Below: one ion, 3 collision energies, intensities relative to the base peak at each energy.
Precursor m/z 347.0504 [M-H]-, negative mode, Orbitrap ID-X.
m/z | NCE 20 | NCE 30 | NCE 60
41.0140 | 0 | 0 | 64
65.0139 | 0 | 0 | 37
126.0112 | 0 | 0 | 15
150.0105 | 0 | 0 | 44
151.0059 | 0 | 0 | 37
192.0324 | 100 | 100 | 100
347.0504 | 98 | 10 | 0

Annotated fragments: 65.0139 C3HN2-. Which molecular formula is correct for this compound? C16H11ClF2N4O. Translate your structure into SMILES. Cc1nc(C(=O)Nc2cc(F)cc(F)c2)nn1-c1cccc(Cl)c1.
